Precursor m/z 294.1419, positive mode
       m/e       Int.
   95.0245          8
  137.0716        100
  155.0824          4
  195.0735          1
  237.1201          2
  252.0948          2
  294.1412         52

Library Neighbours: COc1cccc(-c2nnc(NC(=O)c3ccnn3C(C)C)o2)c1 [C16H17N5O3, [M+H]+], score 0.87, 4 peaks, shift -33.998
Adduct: [M+H]+
Formula: C15H17F2N3O
Rdbe: 8
Name: N-[(3,5-difluorophenyl)methyl]-N-methyl-1-(propan-2-yl)-1H-imidazole-4-carboxamide
Smiles: CC(C)n1cnc(C(=O)N(C)Cc2cc(F)cc(F)c2)c1
Instrument: Bruker timsTOF Pro 2
Collision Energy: 20 eV
Ccs: 168.7
